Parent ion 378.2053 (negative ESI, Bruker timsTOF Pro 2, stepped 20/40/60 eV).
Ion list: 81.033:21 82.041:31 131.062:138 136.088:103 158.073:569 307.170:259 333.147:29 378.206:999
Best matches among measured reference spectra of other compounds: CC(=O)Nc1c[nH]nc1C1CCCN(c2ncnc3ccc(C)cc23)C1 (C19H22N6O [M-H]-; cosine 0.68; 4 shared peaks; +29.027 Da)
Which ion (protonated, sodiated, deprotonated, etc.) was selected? [M-H]-
Exact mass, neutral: 379.2121
Which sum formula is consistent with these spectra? C20H25N7O
Fragmentation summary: 307.170 C17H19N6-; 158.073 C9H8N3-; 136.088 C7H10N3-; 131.062 C8H7N2-; 82.041 C3H4N3-
Hydrogen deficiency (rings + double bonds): 12
What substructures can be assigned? urea; benzene ring; piperidine; pyrazole; pyrimidine
Give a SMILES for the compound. CCNC(=O)Nc1c[nH]nc1C1CCCN(c2ncnc3ccc(C)cc23)C1
